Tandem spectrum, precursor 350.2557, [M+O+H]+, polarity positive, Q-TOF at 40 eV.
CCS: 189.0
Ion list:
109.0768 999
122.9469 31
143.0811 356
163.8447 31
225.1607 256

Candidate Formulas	C15H32FN5O2 (-1.5 ppm), C18H31N5O (+1.9 ppm), C18H39NS2 (+3.4 ppm); 7 CHNOPSFCl formulas within 10 ppm
Formula	C18H31N5O
Fragments	109.0768 C6H9N2+
Smiles	C1CCC(N2CCCC2CNC(=O)NCc2cnn(C)c2C)CC1
Name	1-[(1-cyclohexylpyrrolidin-2-yl)methyl]-3-[(1,5-dimethyl-1H-pyrazol-4-yl)methyl]urea
